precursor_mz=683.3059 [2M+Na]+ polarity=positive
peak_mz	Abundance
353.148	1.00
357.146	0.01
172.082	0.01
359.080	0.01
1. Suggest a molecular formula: C18H22N2O4
2. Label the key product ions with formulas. 353.148 C18H22N2NaO4+
3. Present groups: amide; alcohol; methoxy; benzene ring
4. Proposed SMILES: COc1ccccc1C(C)CC(=O)N1CC(c2cc(CO)on2)C1
5. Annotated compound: 1-{3-[5-(hydroxymethyl)-1,2-oxazol-3-yl]azetidin-1-yl}-3-(2-methoxyphenyl)butan-1-one
6. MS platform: Bruker timsTOF Pro 2
7. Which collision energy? 60 eV
8. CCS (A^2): 252.1
